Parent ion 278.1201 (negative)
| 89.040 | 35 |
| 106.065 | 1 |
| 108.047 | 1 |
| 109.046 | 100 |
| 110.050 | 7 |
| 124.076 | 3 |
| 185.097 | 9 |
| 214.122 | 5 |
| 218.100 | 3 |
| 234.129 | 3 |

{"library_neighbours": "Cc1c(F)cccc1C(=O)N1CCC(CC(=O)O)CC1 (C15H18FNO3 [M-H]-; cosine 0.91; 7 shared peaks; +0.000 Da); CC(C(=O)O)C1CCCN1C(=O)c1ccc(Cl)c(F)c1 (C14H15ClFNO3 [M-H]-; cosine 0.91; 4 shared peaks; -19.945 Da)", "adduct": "[M-H]-", "neutral_mass": "279.1271", "formula": "C15H18FNO3", "groups": "carboxylic acid, amide, benzene ring, piperidine, aryl fluoride", "smiles": "c1ccc(F)c(C)c1C(=O)N1CCC(C(=O)O)C(C)C1", "name": "rac-(3R,4R)-1-(3-fluoro-2-methylbenzoyl)-3-methylpiperidine-4-carboxylic acid", "instrument": "Bruker timsTOF Pro 2", "collision_energy": "40 eV", "ccs": "169.1"}
